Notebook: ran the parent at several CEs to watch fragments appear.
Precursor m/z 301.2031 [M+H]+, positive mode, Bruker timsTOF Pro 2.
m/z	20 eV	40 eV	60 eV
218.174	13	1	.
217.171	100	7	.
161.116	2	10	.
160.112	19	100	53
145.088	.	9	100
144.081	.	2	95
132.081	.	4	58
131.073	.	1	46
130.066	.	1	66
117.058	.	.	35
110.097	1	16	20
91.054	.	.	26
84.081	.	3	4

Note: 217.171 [C14H21N2+] is the top peak at low CE, replaced by 145.088 [C10H11N+] once the energy is high.
Suggest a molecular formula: C17H24N4O. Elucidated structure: c1cccc(NC2CCN(C(C)c3nnc(C)o3)CC2)c1C.
